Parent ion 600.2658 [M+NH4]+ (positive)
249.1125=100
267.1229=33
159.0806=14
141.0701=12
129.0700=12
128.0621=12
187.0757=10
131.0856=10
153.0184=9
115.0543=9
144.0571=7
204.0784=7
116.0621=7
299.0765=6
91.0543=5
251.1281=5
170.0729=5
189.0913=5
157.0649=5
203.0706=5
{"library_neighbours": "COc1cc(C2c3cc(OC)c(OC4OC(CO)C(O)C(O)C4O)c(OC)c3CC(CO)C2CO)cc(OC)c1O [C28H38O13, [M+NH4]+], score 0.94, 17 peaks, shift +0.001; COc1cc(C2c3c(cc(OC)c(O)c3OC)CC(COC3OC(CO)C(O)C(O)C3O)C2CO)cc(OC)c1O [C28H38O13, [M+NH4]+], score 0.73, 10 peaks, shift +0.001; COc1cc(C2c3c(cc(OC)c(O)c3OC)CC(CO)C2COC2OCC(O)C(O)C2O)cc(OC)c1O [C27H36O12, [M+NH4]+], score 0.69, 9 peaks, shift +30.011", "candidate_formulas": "C20H39ClF4N8OS2 (+1.2 ppm), C28H38O13 (+1.3 ppm), C33H40ClFN2S2 (+2.5 ppm), C23H38ClF2N6O5P (+3.8 ppm); 292 CHNOPSFCl formulas within 5 ppm", "formula": "C28H38O13", "name": "(-)-Lyoniresinol 9'-O-glucoside", "smiles": "COc1cc(C2c3c(cc(OC)c(O)c3OC)CC(CO)C2COC2OC(CO)C(O)C(O)C2O)cc(OC)c1O", "reported_from": "Acanthus ilicifolius, Cordiera sessilis, Chaenomeles sinensis, Barleria lupulina and 1 more", "instrument": "Orbitrap ID-X, MSn scans merged into one pseudo-MS2", "collision_energy": "stepped or merged NCE 15/20/40/60"}
